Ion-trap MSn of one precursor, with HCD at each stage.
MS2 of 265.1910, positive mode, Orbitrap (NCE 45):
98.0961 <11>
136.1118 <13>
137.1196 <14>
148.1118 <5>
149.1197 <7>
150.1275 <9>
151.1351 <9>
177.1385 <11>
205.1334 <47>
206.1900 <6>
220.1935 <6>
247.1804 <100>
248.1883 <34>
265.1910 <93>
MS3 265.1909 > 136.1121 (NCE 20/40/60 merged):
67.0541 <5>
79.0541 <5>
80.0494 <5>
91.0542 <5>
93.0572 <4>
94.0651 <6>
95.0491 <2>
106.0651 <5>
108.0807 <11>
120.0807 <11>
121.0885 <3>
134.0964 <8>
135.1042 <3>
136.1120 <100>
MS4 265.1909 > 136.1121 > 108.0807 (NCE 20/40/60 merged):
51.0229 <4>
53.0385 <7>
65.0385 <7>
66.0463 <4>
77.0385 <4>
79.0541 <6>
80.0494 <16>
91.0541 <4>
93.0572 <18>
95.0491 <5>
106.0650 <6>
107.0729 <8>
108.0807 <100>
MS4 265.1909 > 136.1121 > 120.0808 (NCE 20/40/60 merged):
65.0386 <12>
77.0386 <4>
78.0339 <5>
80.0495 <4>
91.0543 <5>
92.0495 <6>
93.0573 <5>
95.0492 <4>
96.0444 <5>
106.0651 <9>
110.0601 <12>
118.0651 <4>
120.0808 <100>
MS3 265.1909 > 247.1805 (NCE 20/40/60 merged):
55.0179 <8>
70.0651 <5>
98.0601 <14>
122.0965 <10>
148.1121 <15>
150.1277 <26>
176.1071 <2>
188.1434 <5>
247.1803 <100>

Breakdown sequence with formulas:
C15H25N2O2+ -(C6H11NO2)-> C9H14N+ -(C2H4)-> C7H10N+
C15H25N2O2+ -(C6H11NO2)-> C9H14N+ -(CH4)-> C8H10N+
C15H25N2O2+ -(H2O)-> C15H23N2O+
- Which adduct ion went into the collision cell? [M+H]+
- Which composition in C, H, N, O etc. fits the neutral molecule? C15H24N2O2
- Putative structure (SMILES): O=C1CCCC2C3CCC[N+]4([O-])CCCC(CN12)C34
- Compound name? Oxysophoridine
